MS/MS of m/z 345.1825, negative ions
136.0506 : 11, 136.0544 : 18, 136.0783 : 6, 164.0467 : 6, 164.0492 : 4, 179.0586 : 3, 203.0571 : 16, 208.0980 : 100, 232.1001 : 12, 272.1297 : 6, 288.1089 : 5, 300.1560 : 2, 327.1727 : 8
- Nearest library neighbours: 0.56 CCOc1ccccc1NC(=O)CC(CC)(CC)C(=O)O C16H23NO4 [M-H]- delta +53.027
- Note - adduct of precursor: [M-H]-
- Monoisotopic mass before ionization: 346.1893
- Candidate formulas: C19H26N2O4 (+1.5 ppm), C19H27ClN4 (-7.6 ppm), C14H24F2N6O2 (-9.0 ppm), C16H27F5O2 (-9.7 ppm); 39 CHNOPSFCl formulas within 10 ppm
- What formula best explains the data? C19H26N2O4
- Which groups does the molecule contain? amide, benzene ring
- Structure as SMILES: C(=O)(NC1C2CCC(C2)C1C(N)=O)c1ccc(OCC)c(OCC)c1
- Which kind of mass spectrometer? Bruker timsTOF Pro 2
- Collision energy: 40 eV
- CCS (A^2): 192.4
